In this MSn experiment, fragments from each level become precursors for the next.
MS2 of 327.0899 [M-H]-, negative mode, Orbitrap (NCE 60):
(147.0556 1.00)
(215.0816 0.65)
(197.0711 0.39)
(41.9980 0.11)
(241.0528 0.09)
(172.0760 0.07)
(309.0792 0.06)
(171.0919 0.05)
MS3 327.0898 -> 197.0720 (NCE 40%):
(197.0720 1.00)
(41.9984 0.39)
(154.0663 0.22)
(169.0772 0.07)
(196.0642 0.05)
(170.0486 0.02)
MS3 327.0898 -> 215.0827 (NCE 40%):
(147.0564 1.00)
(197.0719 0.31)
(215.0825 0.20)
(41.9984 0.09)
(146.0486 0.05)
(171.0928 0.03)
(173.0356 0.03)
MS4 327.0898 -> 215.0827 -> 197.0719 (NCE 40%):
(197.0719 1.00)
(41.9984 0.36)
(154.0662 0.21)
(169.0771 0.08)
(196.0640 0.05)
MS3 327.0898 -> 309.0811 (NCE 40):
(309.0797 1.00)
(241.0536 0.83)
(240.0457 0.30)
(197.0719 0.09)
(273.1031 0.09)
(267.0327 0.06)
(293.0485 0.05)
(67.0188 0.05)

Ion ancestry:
C18H16ClN2O2- -(C6H7ClO)-> C12H9N2O-
C18H16ClN2O2- -(C6H5Cl)-> C12H11N2O2- -(H2O)-> C12H9N2O-
C18H16ClN2O2- -(H2O)-> C18H14ClN2O-
FORMULA	C18H17ClN2O2
SMILES	Cc1c(NC(=O)c2cccc(Cl)c2)cccc1NC(=O)C1CC1
NAME	3-chloro-N-{3-[(cyclopropylcarbonyl)amino]-2-methylphenyl}benzamide
